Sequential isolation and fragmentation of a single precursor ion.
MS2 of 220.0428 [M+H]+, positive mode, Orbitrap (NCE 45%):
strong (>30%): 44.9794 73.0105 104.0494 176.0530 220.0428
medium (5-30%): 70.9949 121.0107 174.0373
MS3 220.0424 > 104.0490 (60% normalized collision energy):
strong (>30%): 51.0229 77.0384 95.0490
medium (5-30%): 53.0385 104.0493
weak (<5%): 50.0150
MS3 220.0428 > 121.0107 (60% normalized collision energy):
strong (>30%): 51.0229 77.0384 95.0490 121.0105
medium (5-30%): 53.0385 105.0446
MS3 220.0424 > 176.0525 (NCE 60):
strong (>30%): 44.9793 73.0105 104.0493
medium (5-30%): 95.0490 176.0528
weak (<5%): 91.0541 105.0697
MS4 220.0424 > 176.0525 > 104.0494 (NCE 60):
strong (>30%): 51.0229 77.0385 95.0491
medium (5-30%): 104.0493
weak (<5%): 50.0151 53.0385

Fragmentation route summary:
C11H10NO2S+ -(CO2)-> C10H10NS+
Question: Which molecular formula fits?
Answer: C11H9NO2S
Question: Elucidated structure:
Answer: Cc1nc(-c2ccccc2)sc1C(=O)O
